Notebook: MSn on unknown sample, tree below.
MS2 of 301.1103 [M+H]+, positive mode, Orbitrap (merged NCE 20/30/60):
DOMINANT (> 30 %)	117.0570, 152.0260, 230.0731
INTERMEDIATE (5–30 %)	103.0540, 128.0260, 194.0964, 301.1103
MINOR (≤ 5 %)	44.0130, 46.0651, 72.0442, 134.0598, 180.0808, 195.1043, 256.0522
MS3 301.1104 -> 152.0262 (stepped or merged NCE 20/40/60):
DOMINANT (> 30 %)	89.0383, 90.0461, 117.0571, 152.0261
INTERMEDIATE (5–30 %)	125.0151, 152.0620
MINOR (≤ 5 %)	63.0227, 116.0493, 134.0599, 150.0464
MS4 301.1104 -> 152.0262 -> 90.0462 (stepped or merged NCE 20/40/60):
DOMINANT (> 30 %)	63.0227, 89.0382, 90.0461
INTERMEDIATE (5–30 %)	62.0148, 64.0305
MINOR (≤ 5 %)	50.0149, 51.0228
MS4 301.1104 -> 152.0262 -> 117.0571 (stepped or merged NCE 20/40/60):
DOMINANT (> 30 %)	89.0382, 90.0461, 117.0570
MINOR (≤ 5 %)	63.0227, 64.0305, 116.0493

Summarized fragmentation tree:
C17H18ClN2O+ -(C9H11NO)-> C8H7ClN+ -(CHClN)-> C7H6+
C17H18ClN2O+ -(C9H11NO)-> C8H7ClN+ -(Cl)-> C8H7N+
FORMULA	C17H17ClN2O
SMILES	CCN=C1Nc2ccc(Cl)cc2C(C)(c2ccccc2)O1
